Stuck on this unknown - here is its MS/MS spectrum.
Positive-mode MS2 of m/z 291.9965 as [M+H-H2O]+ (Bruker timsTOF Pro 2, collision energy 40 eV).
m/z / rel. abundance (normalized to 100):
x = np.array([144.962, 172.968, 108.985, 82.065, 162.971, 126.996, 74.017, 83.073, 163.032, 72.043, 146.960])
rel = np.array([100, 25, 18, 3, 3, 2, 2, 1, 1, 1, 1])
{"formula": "C11H13Cl2NO3S", "smiles": "CC1(O)CC(NS(=O)(=O)c2cc(Cl)cc(Cl)c2)C1", "name": "3,5-dichloro-N-[(1r,3s)-3-hydroxy-3-methylcyclobutyl]benzene-1-sulfonamide"}
